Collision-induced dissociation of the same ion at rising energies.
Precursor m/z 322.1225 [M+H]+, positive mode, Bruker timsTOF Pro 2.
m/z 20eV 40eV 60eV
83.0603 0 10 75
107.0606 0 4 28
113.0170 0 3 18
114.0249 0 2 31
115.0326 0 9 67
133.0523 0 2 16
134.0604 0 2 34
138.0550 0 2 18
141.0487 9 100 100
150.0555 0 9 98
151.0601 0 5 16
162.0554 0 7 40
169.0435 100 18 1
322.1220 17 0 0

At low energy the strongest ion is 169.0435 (C7H9N2OS+), but at high energy 141.0487 (C6H9N2S+) outgrows it.
- Major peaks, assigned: 169.0435 C7H9N2OS+; 162.0554 C9H8NO2+; 150.0555 C8H8NO2+; 141.0487 C6H9N2S+; 138.0550 C7H8NO2+; 134.0604 C8H8NO+; 133.0523 C8H7NO+; 115.0326 C4H7N2S+
- Which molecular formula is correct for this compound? C15H19N3O3S
- Annotation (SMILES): Cn1ccnc1SC(C)C(=O)Nc1cc(OC)ccc1OC
